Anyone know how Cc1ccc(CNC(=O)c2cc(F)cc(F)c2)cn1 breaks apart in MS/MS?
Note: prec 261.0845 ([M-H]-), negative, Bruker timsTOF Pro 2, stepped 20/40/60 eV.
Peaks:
m/z: 73.0089; 93.0152; 113.0209; 119.0621; 147.0562; 261.0851
INTENSITY: 380; 999; 935; 153; 143; 601
ann: C6H-; -; C6H3F2-; -; C8H7N2O-; C14H11F2N2O-
Collision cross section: 159.7
